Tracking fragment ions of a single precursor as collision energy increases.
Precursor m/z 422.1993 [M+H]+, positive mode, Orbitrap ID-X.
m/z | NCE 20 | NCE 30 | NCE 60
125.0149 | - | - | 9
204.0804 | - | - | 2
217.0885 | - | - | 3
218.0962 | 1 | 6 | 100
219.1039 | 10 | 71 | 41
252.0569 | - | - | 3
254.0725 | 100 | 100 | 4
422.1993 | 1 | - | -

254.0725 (C16H13ClN+) dominates at low energy and 218.0962 (C16H12N+) at high energy.
{"formula": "C25H28ClN3O", "smiles": "O=C(NC1CC1)C1CCN(Cc2cc3ccccc3n2Cc2cccc(Cl)c2)CC1", "name": "1-({1-[(3-CHLOROPHENYL)METHYL]-1H-INDOL-2-YL}METHYL)-N-CYCLOPROPYLPIPERIDINE-4-CARBOXAMIDE"}
